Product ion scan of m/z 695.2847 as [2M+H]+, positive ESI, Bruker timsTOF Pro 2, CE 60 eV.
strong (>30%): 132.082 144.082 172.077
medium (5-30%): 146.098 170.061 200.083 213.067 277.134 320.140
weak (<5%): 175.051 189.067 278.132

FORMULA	C19H17N5O2
GROUPS	amide; lactam; benzene ring
SMILES	C1(=O)NCc2ccc(NC(=O)c3nnn(-c4ccc(C)cc4)c3C)cc21
